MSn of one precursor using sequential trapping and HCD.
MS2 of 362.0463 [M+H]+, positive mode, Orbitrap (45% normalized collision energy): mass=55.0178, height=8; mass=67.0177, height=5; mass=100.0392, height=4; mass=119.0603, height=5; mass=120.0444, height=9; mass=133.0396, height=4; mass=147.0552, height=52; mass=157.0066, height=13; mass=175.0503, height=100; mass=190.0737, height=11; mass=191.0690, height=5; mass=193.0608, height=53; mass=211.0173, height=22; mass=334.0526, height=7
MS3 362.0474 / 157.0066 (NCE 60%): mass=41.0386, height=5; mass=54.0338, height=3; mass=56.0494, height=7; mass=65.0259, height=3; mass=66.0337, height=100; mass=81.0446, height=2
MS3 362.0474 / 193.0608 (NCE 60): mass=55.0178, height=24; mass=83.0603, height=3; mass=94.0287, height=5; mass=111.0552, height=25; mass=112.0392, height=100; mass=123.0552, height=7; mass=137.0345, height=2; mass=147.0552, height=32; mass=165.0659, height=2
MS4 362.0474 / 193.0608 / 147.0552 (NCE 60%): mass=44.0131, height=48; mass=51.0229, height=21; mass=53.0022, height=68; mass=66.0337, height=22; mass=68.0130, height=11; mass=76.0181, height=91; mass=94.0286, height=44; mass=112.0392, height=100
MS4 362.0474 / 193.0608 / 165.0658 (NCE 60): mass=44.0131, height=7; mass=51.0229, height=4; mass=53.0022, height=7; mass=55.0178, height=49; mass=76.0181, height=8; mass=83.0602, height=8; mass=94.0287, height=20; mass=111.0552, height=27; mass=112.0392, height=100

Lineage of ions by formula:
C12H16N3O6S2+, minus C7H11NO4S gives C5H5N2O2S+
Question: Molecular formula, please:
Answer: C12H15N3O6S2
Question: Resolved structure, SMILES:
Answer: S(C)(=O)(=O)CCNS(=O)(=O)c1ccc(N2C(=O)CCC2=O)nc1
